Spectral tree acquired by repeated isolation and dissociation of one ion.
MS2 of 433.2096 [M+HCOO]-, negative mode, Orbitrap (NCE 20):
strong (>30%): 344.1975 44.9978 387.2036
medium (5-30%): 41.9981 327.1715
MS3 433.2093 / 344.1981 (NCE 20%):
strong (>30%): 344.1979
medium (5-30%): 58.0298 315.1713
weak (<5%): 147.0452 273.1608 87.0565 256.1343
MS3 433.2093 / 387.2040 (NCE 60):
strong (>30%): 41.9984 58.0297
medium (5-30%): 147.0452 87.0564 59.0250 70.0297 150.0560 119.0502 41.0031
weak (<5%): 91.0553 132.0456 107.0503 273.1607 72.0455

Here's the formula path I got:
C21H29N4O6-, minus C2H3NO3 gives C19H26N3O3-
C21H29N4O6-, minus CH2O2 gives C20H27N4O4-
Question: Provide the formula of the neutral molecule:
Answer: C20H28N4O4
Question: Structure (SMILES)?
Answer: c1cc(C)cc(OC)c1C(=O)N1CCC2(NC(=O)CCNC(N)=O)CCCC12
